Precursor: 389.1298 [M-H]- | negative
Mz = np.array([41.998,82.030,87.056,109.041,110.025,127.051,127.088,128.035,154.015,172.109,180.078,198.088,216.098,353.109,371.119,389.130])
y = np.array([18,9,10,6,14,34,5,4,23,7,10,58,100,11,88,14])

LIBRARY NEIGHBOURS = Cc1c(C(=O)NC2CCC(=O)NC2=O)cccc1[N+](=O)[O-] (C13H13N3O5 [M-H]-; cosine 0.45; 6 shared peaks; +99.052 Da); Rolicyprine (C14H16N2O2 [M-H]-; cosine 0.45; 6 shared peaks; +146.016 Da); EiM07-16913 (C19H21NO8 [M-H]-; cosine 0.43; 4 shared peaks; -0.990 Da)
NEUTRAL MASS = 390.1387
FORMULA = C14H22N4O9
PRECURSOR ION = C14H21N4O9-
NEUTRAL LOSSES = H2O (water) to 371.119
SMILES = CC(N)C(=O)NC(CCC(=O)O)C(=O)NC(CC(=O)O)C(=O)NCC(=O)O
NAME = Epitalon
INSTRUMENT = Orbitrap ID-X, MSn scans merged into one pseudo-MS2
COLLISION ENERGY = stepped or merged NCE 15/20/40/60
